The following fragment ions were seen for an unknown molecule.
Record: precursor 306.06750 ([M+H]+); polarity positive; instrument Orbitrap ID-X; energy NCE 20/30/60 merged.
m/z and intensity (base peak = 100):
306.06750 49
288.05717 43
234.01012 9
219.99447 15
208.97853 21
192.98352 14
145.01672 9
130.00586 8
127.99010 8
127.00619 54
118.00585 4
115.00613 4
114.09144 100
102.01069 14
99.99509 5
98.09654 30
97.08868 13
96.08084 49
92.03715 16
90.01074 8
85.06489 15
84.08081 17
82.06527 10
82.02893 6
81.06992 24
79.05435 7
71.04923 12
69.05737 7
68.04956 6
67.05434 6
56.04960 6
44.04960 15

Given [M+H]+, one obtains M = 306.06750 - 1.0073 = 305.0602 Da.
Of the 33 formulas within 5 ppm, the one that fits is C11H16ClN3O3S (+0.4 ppm, RDBE 5).
Proposed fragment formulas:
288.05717 C11H15ClN3O2S+, loss of water (H2O)
127.00619 C5H4ClN2+, loss of C6H13NO3S
114.09144 C6H12NO+, loss of C5H5ClN2O2S
98.09654 C6H12N+, loss of C5H5ClN2O3S
96.08084 C6H10N+, loss of C5H7ClN2O3S
84.08081 C5H10N+, loss of C6H7ClN2O3S
81.06992 C6H9+, loss of C5H8ClN3O3S
Fragmentation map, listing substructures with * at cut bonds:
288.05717 *C1CCCN(S(=O)(=O)c2cc(Cl)cnc2N)CC1
127.00619 *c1cc(Cl)cnc1N
114.09144 *N1CCCC(O)CC1
98.09654 *C1CCCN(*)CC1
So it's C1(O)CCCN(S(=O)(=O)c2cc(Cl)cnc2N)CC1, which fits C11H16ClN3O3S.
